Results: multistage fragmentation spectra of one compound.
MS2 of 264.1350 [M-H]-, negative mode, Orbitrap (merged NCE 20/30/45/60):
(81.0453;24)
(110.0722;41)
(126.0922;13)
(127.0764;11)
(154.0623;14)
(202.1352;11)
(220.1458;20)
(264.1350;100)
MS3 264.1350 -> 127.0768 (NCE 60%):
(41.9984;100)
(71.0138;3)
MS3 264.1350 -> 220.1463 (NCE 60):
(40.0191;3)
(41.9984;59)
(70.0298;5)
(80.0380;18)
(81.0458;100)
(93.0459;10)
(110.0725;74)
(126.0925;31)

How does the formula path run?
C13H18N3O3- -(CO2)-> C12H18N3O-
1. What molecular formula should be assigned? C13H19N3O3
2. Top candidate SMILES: CC1(C)CC(C(=O)NC(Cc2cnc[nH]2)C(=O)O)C1
